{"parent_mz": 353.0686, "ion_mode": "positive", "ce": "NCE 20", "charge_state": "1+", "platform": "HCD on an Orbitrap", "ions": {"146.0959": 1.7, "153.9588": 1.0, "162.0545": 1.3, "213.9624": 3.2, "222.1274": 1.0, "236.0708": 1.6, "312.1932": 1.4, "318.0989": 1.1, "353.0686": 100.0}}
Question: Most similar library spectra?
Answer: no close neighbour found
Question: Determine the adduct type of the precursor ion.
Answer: [M+H]+
Question: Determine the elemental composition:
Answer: C19H13ClN2O3
Question: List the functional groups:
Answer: ketone, phenol, aniline nitrogen, benzene ring, indole, aryl chloride
Question: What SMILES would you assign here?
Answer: Cn1c2c(c3cc(O)ccc31)C(=O)C(Nc1ccc(Cl)cc1)=CC2=O
Question: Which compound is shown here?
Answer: Antifungal agent 1
